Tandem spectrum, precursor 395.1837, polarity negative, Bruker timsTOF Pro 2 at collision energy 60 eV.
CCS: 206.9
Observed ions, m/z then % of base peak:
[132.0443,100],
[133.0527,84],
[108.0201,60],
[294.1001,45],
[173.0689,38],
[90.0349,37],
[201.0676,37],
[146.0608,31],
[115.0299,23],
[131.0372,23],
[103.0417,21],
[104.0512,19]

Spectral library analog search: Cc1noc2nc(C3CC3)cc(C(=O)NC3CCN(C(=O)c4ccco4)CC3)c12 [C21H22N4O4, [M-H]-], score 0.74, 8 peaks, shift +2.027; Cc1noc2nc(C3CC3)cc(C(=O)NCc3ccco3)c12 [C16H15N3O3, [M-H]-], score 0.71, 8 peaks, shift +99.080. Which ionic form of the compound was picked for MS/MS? [M-H]-. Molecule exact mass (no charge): 396.1910. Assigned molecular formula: C20H24N6O3. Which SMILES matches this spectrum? Cc1noc2nc(C3CC3)cc(C(=O)Nc3cnn(CCN4CCOCC4)c3)c12.
